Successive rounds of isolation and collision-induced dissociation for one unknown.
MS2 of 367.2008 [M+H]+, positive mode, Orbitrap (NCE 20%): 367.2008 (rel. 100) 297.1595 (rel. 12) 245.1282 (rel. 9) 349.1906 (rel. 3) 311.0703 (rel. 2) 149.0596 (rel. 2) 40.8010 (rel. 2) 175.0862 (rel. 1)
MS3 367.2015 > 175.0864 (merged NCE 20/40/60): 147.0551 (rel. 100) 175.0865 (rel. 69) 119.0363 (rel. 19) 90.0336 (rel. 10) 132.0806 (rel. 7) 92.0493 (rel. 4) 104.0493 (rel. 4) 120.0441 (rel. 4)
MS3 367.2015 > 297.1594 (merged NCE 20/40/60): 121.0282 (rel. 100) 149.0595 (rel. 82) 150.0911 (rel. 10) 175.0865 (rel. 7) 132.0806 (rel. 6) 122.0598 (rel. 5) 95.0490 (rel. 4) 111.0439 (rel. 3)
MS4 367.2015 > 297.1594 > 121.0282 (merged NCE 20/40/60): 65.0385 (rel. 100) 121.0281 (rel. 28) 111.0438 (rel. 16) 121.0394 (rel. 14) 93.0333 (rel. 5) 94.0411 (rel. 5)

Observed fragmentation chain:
C22H27N2O3+ -(C12H16O2)-> C10H11N2O+
C22H27N2O3+ -(C4H6O)-> C18H21N2O2+ -(C11H16N2)-> C7H5O2+
{"formula": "C22H26N2O3", "smiles": "CCOc1ccc(C(=O)Nc2ccc3c(c2)N(C(=O)C(C)C)CCC3)cc1"}
